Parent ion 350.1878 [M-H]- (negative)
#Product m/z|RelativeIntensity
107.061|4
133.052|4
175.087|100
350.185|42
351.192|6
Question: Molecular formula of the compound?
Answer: C21H25N3O2
Question: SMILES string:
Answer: CN(CCC(=O)Nc1ccc(N2CCCC2=O)cc1)Cc1ccccc1
Question: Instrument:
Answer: Bruker timsTOF Pro 2
Question: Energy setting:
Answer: stepped 20/40/60 eV
Question: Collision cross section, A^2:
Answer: 200.6
